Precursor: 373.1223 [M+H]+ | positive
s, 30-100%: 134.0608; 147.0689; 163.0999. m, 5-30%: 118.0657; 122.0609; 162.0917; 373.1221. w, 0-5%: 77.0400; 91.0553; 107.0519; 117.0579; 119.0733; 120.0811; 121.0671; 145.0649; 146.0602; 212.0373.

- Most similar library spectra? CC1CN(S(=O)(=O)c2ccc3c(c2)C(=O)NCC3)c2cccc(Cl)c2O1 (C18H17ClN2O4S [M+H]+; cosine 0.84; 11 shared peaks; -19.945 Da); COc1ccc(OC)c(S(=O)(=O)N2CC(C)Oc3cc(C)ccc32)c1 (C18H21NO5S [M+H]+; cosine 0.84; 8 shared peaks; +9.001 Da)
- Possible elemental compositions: C19H20N2O4S (+1.7 ppm), C14H15F3N6O3 (-2.0 ppm), C16H19ClF2N4O2 (-3.9 ppm), C20H21O5P (+6.4 ppm); 129 CHNOPSFCl formulas within 10 ppm
- Write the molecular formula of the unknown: C19H20N2O4S
- Putative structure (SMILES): Cc1ccc2c(c1)N(S(=O)(=O)c1ccc3c(c1)CC(=O)N3C)CC(C)O2
- Name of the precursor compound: 5-[(2,6-dimethyl-3,4-dihydro-2H-1,4-benzoxazin-4-yl)sulfonyl]-1-methyl-2,3-dihydro-1H-indol-2-one
- MS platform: Bruker timsTOF Pro 2
- CE: stepped 20/40/60 eV
- Collision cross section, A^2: 191.2
